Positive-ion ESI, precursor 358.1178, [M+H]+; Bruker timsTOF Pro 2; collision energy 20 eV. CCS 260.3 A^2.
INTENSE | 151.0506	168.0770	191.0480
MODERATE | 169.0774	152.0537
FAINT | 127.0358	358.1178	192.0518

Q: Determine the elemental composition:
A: C16H15F4N3O2
Q: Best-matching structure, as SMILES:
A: O=C(NC(CC(F)(F)F)c1ccc(F)cc1)c1cc2n(n1)CCCO2
Q: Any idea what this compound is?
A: N-[3,3,3-trifluoro-1-(4-fluorophenyl)propyl]-5H,6H,7H-pyrazolo[3,2-b][1,3]oxazine-2-carboxamide
